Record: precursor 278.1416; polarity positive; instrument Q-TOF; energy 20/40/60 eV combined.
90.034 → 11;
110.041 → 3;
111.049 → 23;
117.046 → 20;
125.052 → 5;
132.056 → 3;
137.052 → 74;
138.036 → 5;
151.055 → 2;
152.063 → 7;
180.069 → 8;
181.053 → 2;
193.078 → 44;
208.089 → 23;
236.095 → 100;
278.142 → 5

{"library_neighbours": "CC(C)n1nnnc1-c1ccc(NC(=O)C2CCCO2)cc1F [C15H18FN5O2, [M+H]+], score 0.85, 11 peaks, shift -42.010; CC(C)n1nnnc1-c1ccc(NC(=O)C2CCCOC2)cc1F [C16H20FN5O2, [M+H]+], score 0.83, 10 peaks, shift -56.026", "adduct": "[M+H]+", "neutral_mass": "277.1339", "formula": "C13H16FN5O", "precursor_ion": "C13H17FN5O+", "smiles": "CCC(=O)Nc1ccc(-c2nnnn2C(C)C)c(F)c1"}
